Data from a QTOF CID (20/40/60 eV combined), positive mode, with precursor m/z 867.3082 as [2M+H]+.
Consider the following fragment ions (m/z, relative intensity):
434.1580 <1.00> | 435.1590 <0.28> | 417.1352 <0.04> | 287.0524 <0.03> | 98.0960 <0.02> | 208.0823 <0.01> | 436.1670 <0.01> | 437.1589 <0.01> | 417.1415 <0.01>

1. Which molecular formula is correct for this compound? C21H27N3O3S2
2. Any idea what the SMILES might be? c1(C(=O)NCC2CCCCN2)sccc1S(=O)(=O)N1CCc2cccc(C)c2C1
